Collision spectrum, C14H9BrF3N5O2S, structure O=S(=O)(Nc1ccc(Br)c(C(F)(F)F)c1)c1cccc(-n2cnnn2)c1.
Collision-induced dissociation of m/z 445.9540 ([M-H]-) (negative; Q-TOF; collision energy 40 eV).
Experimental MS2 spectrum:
mass_to_charge: [339.0292,338.0248,275.0676,274.0589,237.9483,236.9409,116.0379,78.9197]
i: [3,5,2,14,8,7,100,3]
assignment: [null,null,null,null,"C7H4BrF3N-",null,null,"Br-"]
CCS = 182.2
